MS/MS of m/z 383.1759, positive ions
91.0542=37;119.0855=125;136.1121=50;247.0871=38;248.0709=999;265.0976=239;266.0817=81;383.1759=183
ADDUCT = [M+H]+
NEUTRAL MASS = 382.1681
FORMULA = C25H22N2O2
FRAGMENTS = 265.0976 C16H13N2O2+; 248.0709 C16H10NO2+; 247.0871 C16H11N2O+; 136.1121 C9H14N+; 119.0855 C9H11+
DIAGNOSTIC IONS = 91.0542 = benzyl/tropylium
SMILES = CCC(NC(=O)c1c(O)c(-c2ccccc2)nc2ccccc12)c1ccccc1
INSTRUMENT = Orbitrap ID-X
COLLISION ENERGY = NCE 20%
